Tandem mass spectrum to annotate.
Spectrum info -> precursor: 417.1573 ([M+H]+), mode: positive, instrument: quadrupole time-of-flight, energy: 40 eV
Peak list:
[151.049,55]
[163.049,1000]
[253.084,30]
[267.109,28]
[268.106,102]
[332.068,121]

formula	C18H23F3N4O2S
smiles	Cc1ccc(S(=O)(=O)N2CCCCC2)cc1NCc1nccn1CC(F)(F)F
